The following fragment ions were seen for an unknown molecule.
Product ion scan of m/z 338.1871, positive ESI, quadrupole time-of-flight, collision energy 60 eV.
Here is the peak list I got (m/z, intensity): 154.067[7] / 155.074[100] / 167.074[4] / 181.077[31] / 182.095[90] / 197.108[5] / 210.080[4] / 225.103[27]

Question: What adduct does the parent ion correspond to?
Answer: [M+H]+
Question: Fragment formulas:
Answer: 225.103 C14H13N2O+, 197.108 C13H13N2+, 181.077 C12H9N2+, 155.074 C11H9N+, 154.067 C11H8N+
Question: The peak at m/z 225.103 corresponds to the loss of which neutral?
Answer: C6H11NO
Question: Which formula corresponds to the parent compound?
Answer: C20H23N3O2
Question: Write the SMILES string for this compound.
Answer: CC(NC(=O)C1CCCN(C)C1=O)c1ccc(-c2ccncc2)cc1
